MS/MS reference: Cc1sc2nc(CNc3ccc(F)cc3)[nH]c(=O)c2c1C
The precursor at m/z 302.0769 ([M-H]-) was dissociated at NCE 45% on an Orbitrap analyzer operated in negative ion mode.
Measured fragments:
Dominant, 30-100% at m/z 41.998 [CNO-] 179.028 [C8H7N2OS-] 302.076 [C15H13FN3OS-].
Intermediate, 5-30% at m/z 152.017 192.035 [C9H8N2OS-].
Minor, 0-5% at m/z 136.022 224.025.
